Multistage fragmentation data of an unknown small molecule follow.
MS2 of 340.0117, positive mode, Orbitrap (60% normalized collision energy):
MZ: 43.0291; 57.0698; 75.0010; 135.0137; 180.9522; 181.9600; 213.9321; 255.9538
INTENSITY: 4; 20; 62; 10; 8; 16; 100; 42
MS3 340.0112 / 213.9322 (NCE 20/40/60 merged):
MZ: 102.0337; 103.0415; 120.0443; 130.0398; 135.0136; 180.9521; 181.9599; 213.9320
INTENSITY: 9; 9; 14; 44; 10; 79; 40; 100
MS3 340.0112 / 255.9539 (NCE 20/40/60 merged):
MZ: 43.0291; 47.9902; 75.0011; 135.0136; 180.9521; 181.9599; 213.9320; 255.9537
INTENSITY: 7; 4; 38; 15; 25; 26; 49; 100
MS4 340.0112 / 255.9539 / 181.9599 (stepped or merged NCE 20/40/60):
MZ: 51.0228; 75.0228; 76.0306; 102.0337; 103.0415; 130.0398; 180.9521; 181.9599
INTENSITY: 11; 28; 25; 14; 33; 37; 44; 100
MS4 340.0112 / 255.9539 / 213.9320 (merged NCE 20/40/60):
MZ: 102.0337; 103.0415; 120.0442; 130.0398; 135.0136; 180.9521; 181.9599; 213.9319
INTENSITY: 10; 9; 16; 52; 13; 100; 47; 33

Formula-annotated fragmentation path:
C13H15BrN3OS+, minus C5H8O gives C8H7BrN3S+, minus CH2N2 gives C7H5BrNS+
Q: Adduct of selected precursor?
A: [M+H]+
Q: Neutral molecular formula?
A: C13H14BrN3OS
Q: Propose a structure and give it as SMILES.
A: CC(C)CC(=O)Nc1nc(-c2ccc(Br)cc2)ns1
